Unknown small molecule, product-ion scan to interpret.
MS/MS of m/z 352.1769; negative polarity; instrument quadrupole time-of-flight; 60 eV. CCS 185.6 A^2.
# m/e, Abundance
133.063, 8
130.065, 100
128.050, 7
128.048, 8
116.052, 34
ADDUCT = [M-H]-
FRAGMENTS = 130.065 C9H8N-, 128.050 C9H6N-, 116.052 C8H6N-
FORMULA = C19H23N5O2
RDBE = 11
GROUPS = amide; alcohol; benzene ring; indole
SMILES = Cn1cnnc1C1CC(O)C(CNC(=O)c2cc3ccccc3n2C)C1
